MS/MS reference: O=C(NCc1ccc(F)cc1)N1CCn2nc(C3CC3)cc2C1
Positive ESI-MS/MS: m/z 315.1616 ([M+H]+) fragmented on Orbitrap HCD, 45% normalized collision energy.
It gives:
tall | 56.049; 109.045; 109.076; 121.076; 164.118
medium | 97.076; 135.092; 139.086
